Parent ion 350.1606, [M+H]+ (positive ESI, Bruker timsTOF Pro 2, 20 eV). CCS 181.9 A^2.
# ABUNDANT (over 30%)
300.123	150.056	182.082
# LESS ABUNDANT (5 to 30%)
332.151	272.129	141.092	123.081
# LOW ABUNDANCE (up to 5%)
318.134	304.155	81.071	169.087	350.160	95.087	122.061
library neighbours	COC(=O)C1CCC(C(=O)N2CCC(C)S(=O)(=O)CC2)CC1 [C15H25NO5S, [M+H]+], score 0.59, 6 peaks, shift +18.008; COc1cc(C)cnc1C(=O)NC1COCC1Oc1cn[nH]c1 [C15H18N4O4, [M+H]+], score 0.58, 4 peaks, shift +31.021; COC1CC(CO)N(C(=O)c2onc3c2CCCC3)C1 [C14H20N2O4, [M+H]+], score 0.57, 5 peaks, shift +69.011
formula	C18H23NO6
fragments	332.151 C18H22NO5+, 300.123 C17H18NO4+, 272.129 C16H18NO3+, 182.082 C9H12NO3+, 150.056 C8H8NO2+
groups	carboxylic acid; ester; amide; methoxy; benzene ring
smiles	COC(=O)c1cc(OC)ccc1NC(=O)CC1(C(=O)O)CCCCC1
